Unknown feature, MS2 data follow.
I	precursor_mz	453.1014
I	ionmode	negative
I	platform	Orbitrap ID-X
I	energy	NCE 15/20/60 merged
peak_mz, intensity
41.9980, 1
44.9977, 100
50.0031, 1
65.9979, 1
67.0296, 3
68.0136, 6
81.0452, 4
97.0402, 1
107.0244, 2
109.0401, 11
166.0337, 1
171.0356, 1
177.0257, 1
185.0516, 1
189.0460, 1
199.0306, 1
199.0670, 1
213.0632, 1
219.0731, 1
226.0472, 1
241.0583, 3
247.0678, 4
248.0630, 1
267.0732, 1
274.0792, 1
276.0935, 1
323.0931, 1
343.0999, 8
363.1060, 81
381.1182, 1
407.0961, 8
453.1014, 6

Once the [M+HCOO]- adduct is accounted for, M = 453.1014 - 44.9982 = 408.1032 Da.
Exam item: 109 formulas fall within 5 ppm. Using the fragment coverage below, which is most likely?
C16H20N6O3S2 -1.6 ppm, 99%
C10H19F3N6O6S -1.7 ppm, 97%
C18H15F3N4O4 -3.3 ppm, 100%
C18H15F3N4O4 (-3.3 ppm, RDBE 12) gives the best fit to the product ions.
Fragment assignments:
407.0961 C18H14F3N4O4-, loss of formic acid from the adduct (CH2O2)
363.1060 C17H14F3N4O2-, loss of C2H2O4
109.0401 C5H5N2O-, loss of C14H11F3N2O5
68.0136 C3H2NO-, loss of C16H14F3N3O5
44.9977 CHO2-, loss of C18H15F3N4O4
Portions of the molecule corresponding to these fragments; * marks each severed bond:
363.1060 *C(CNc1ccon1)CN(*)c1cc(F)c(N2C=CC(=O)CC2)c(F)c1F
109.0401 *C(*)CNc1ccon1
68.0136 *c1ccon1
Final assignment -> Contezolid, C18H15F3N4O4, O=C1C=CN(c2c(F)cc(N3CC(CNc4ccon4)OC3=O)c(F)c2F)CC1
